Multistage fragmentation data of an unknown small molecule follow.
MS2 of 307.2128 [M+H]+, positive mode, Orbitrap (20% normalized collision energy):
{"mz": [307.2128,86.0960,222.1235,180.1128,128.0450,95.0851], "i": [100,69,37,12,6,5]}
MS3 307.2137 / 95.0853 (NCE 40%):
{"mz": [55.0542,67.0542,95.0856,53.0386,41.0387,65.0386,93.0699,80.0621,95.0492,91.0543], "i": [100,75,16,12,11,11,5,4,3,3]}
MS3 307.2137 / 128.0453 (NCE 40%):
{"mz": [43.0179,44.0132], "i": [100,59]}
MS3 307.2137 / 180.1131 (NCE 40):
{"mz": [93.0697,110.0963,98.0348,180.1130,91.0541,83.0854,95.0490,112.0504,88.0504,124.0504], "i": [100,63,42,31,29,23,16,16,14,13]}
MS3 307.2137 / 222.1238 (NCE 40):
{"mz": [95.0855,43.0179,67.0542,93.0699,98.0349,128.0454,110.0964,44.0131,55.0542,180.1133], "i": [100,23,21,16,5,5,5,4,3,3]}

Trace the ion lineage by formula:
C16H27N4O2+, minus C9H16N4O2 gives C7H11+
C16H27N4O2+, minus C12H21N gives C4H6N3O2+
C16H27N4O2+, minus C7H13NO gives C9H14N3O+
C16H27N4O2+, minus C5H11N gives C11H16N3O2+
{"formula": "C16H26N4O2", "smiles": "Cc1nc(C(=O)NCC2(N3CCCCC3)CCCCC2)no1"}
